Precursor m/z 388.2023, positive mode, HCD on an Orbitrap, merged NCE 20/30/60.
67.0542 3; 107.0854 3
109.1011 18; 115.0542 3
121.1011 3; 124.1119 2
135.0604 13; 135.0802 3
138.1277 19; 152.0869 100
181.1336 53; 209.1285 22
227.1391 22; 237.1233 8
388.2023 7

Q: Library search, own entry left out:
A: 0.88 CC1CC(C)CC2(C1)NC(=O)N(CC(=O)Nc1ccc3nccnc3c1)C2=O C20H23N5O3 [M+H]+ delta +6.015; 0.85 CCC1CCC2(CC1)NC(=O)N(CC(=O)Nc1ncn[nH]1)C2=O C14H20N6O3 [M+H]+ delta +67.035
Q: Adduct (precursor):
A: [M+H-H2O]+
Q: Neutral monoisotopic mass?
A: 405.2064
Q: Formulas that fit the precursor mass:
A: C13H32FN5O6S (-0.4 ppm), C17H27N9OS (-0.8 ppm), C22H29F2N3S (+1.4 ppm), C21H28FN3O4 (-2.0 ppm), C14H34ClFN5O3P (-3.9 ppm); 41 CHNOPSFCl formulas within 5 ppm
Q: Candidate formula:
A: C21H28FN3O4
Q: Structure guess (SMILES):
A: CC1CC(C)CC2(C1)NC(=O)N(CC(=O)NC(C)C(O)c1ccc(F)cc1)C2=O
